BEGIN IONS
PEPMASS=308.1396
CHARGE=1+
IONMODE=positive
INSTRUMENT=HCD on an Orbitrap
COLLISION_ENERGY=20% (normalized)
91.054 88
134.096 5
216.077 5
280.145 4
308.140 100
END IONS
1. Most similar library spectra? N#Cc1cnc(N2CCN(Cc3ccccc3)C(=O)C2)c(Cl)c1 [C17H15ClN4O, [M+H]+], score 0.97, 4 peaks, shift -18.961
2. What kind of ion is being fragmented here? [M+H]+
3. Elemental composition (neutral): C18H17N3O2
4. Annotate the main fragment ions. 280.145 C17H18N3O+; 216.077 C11H10N3O2+; 134.096 C9H12N+; 91.054 C7H7+
5. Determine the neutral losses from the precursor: CO (carbon monoxide) to 280.145; C7H8 (toluene) to 216.077
6. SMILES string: O=C1CN(c2nc3ccccc3o2)CCN1Cc1ccccc1
